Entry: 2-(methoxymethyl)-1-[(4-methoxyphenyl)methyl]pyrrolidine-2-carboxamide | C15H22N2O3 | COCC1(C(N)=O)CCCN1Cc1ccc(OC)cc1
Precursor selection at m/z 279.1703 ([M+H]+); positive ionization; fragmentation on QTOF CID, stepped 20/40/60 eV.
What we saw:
+++ (>30%): 121.0651 [C8H9O+]
++ (5-30%): 77.0386 [C6H5+], 78.0462 [C6H6+], 91.0543 [C7H7+]
